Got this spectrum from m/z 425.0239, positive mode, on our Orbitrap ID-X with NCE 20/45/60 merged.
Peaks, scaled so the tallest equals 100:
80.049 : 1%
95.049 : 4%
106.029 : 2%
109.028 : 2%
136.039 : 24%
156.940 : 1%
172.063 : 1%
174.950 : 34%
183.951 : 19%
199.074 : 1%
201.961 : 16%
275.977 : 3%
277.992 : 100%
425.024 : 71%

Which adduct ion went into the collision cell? [M+H]+. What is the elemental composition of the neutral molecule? C19H13BrN4O3. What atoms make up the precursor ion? C19H14BrN4O3+. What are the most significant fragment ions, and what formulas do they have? 136.039 C7H6NO2+, 95.049 C6H7O+. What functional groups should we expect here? phenol, aniline nitrogen, benzene ring, imidazole, aryl bromide. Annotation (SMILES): Oc1cccc(-c2nc3cnc(Br)cn3c2Nc2ccc3c(c2)OCO3)c1. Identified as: 3-{3-[(2H-1,3-BENZODIOXOL-5-YL)AMINO]-6-BROMOIMIDAZO[1,2-A]PYRAZIN-2-YL}PHENOL.
